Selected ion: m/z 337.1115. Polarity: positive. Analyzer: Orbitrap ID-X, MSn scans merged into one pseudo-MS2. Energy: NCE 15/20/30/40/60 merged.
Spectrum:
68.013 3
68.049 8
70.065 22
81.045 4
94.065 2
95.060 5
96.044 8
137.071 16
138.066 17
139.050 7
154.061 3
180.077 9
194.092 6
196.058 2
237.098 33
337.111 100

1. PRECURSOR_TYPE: [M+H]+
2. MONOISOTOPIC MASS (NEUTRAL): 336.1045
3. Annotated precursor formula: C12H16F3N4O4+
4. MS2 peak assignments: 237.098 C10H13N4O3+, 180.077 C8H10N3O2+, 138.066 C6H8N3O+, 70.065 C4H8N+, 68.049 C4H6N+
5. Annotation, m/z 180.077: C8H10N3O2+
6. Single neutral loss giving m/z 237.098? C2H3F3O
7. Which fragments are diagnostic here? 70.065 = pyrrolinium (proline/pyrrolidine immonium)
8. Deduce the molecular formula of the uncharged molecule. C12H15F3N4O4
9. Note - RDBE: 6
10. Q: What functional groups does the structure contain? carbamate, pyrrolidine, pyrimidine, trifluoromethyl
11. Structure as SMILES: Cn1c(=O)cc(N2CCC(NC(=O)OCC(F)(F)F)C2)[nH]c1=O
